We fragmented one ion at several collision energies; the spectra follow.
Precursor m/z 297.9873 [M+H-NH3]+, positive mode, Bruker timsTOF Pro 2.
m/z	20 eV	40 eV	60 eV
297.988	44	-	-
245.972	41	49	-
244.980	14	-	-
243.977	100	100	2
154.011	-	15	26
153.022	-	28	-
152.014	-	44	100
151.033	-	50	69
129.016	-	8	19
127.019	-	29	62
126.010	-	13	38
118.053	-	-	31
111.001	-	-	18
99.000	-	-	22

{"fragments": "243.977 C8H7ClN3S2+; 126.010 C6H5ClN+", "formula": "C11H11ClN4OS2", "smiles": "NC(=O)CCSc1nnc(Nc2ccccc2Cl)s1"}
